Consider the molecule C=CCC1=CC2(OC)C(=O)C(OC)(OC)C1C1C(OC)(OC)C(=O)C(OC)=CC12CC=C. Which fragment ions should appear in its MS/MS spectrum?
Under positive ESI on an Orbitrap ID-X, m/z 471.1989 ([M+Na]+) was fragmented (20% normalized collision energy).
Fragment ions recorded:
	176.0441 106 <C8H9NaO3+>
	215.0677 167 <C11H12NaO3+>
	216.0759 152 <C11H13NaO3+>
	217.0835 225 <C11H14NaO3+>
	247.0940 999 <C12H16NaO4+>
	471.1992 124 <C24H32NaO8+>
